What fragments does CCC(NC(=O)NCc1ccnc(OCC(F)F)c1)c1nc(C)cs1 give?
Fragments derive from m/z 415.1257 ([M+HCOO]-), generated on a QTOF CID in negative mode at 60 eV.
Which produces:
strong (>30%): 98.007 118.031 158.043
medium (5-30%): 70.996 90.035 93.022 121.041 145.042 158.058
weak (<5%): 132.045 138.033 149.037 167.061 187.066 193.038 213.023
